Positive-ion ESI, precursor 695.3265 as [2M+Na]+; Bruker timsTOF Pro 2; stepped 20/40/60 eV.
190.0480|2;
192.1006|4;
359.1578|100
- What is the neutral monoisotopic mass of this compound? 336.1685
- Candidate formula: C17H24N2O5
- Precursor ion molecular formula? C34H48N4NaO10+
- Major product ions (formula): 359.1578 C17H24N2NaO5+; 192.1006 C9H15NNaO2+
- What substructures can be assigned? carboxylic acid; amide
- Record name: 1-(2-cyclopropyl-4-methyl-1,3-oxazole-5-amido)-3-ethoxy-2,2-dimethylcyclobutane-1-carboxylic acid
- SMILES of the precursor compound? N(C(=O)c1oc(C2CC2)nc1C)C1(C(=O)O)CC(OCC)C1(C)C
